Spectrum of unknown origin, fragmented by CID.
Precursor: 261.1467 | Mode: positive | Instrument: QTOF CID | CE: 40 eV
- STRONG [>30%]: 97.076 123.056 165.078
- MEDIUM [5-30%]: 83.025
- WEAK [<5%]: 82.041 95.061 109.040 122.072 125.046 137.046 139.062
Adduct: [M+H]+
Neutral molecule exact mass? 260.1386
What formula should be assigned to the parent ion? C12H17N6O+
Assigned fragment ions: 165.078 C7H9N4O+, 123.056 C6H7N2O+, 97.076 C5H9N2+
Formula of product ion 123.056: C6H7N2O+
Determine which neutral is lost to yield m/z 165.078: C5H8N2
Formula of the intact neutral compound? C12H16N6O
Index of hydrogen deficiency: 8
Detected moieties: amide; pyrazole
What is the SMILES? Cn1nc(C)cc1C(=O)Nc1nnc(C2CC2)n1C
